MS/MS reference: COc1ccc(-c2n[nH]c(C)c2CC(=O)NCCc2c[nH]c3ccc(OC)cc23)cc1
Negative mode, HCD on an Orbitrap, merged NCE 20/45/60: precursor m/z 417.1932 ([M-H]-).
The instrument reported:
41.9979 [31]; 144.0443 [74]; 145.0521 [18]; 186.0783 [37]; 187.0862 [15]; 214.0969 [16]; 230.0919 [17]; 417.1913 [100]
